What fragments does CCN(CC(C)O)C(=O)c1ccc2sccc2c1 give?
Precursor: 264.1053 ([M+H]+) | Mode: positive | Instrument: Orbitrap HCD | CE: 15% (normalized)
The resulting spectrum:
86.0963:100 161.0054:88 219.0474:12 246.0946:3 264.1051:35
